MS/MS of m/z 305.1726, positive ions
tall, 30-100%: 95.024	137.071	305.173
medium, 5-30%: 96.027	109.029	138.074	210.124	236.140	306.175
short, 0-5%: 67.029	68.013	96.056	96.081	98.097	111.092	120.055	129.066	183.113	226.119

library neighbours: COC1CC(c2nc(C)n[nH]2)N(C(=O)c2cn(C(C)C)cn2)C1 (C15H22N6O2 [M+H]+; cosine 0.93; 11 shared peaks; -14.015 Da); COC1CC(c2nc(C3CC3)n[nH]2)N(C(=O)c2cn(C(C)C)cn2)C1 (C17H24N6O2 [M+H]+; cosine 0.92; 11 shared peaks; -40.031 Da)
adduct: [M+H]+
candidate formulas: C14H20N6O2 (+1.8 ppm), C12H25N4O3P (-3.6 ppm), C16H26F2OS (-6.3 ppm); 23 CHNOPSFCl formulas within 10 ppm
formula: C14H20N6O2
precursor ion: C14H21N6O2+
smiles: COC1CC(c2ncn[nH]2)N(C(=O)c2cn(C(C)C)cn2)C1
instrument: Bruker timsTOF Pro 2
collision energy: stepped 20/40/60 eV
ccs: 172.4
